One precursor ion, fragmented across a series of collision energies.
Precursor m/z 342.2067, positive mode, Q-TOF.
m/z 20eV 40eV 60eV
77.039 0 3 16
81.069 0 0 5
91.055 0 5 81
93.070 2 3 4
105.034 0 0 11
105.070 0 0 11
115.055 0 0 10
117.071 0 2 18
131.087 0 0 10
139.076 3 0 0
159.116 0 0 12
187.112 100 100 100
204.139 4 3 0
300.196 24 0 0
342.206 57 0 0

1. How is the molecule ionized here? [M+H-NH3]+
2. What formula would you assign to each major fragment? 300.196 C19H26NO2+, 187.112 C13H15O+, 159.116 C12H15+, 131.087 C10H11+, 117.071 C9H9+, 115.055 C9H7+, 105.070 C8H9+, 105.034 C7H5O+
3. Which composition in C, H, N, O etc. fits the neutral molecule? C21H30N2O3
4. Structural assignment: NC(=O)CC(NC(=O)c1ccc(C2CCCCC2)cc1)C1CCOCC1
